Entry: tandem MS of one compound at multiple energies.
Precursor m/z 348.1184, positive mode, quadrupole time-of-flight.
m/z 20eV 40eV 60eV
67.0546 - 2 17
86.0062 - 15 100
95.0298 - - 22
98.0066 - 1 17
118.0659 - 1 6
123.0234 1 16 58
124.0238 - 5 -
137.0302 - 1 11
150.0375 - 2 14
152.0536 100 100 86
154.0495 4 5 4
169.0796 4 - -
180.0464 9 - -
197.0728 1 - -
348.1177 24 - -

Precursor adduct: [M+H]+
MS2 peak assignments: 150.0375 C8H8NS+, 95.0298 C6H4F+, 86.0062 C3H4NS+, 67.0546 C5H7+
Formula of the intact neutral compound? C17H18FN3O2S
Structure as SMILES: n1ccsc1C1(NC(=O)CNC(=O)c2cccc(F)c2)CCCC1
